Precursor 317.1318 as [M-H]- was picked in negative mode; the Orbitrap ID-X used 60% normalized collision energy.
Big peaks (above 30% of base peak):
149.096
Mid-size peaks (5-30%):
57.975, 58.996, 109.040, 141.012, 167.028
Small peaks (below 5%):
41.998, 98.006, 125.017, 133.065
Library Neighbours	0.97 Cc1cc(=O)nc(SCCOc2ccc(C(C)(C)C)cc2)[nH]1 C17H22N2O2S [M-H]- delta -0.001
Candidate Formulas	C10H19FN8OS (+1.3 ppm), C17H22N2O2S (-3.5 ppm), C13H18N8S (+4.9 ppm); 22 CHNOPSFCl formulas within 5 ppm
Formula	C17H22N2O2S
Fragments	149.096 C10H13O-; 141.012 C5H5N2OS-; 58.996 C2H3S-
Smiles	c1c(C)ccc(C(C)C)c1OCCSc1nc(=O)cc(C)[nH]1
